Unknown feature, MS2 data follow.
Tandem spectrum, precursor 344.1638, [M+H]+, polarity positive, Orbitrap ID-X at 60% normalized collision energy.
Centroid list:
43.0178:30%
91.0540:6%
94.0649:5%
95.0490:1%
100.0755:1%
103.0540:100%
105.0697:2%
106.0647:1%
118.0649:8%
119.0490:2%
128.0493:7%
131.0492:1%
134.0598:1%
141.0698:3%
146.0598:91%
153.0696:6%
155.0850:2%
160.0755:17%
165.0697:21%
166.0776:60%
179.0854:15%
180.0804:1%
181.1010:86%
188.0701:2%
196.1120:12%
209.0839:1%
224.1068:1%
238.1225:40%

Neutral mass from [M+H]+: 344.1638 - 1.0073 = 343.1565 Da.
Neutral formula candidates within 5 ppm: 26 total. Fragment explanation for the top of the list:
C13H19F2N7O2 -0.9 ppm, 95%
C23H21NO2 -2.1 ppm, 100%
C16H18FN7O +2.4 ppm, 99%
best_formula=C23H21NO2 ppm_error=-2.1 rdbe=14
Annotated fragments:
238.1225 C16H16NO+, loss of C7H6O
181.1010 C14H13+, loss of C9H9NO2
179.0854 C14H11+, loss of C9H11NO2
166.0776 C13H10+, loss of C10H12NO2
165.0697 C13H9+, loss of C10H13NO2
160.0755 C10H10NO+, loss of C13H12O
146.0598 C9H8NO+, loss of C14H14O
103.0540 C8H7+, loss of C15H15NO2
43.0178 C2H3O+, loss of C21H19NO
Give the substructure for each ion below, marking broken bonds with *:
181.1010 *C(C)(c1ccccc1)c1ccccc1
179.0854 *C(C)(c1ccccc1)c1ccccc1
166.0776 *C(*)(c1ccccc1)c1ccccc1
165.0697 *C(*)(c1ccccc1)c1ccccc1
Identification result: N-(3-acetylphenyl)-2,2-diphenylpropanamide (C23H21NO2) with SMILES CC(=O)c1cccc(NC(=O)C(C)(c2ccccc2)c2ccccc2)c1.
